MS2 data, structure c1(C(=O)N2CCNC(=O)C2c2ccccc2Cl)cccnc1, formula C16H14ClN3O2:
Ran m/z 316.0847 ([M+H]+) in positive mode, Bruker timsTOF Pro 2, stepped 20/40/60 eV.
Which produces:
78.0335 54
80.0494 6
106.0290 87
108.0445 10
125.0155 6
135.0557 4
140.0271 11
149.0715 100
288.0903 21
316.0855 56
Collision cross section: 170.6
